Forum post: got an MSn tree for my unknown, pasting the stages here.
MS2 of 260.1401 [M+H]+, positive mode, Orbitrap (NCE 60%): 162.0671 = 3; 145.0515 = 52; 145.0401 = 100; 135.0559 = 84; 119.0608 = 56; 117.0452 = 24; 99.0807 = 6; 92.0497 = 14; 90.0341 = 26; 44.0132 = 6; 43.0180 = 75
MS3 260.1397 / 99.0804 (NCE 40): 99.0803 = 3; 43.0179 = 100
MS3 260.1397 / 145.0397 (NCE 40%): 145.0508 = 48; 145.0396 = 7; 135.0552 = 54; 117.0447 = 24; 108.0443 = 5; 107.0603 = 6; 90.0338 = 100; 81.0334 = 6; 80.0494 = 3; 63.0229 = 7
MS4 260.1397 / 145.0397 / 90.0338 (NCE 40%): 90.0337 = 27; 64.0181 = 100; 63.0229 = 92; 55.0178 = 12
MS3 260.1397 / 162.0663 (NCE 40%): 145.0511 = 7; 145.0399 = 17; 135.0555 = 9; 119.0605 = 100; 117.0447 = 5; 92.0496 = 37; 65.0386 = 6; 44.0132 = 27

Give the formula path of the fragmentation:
C14H18N3O2+, minus C8H7N3O gives C6H11O+
C14H18N3O2+, minus C6H13NO gives C8H5N2O+, minus C2HNO gives C6H4N+
C14H18N3O2+, minus C6H10O gives C8H8N3O+
{"formula": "C14H17N3O2", "smiles": "CC1OCCC1(C)NC(=O)c1cccc2[nH]ncc12"}
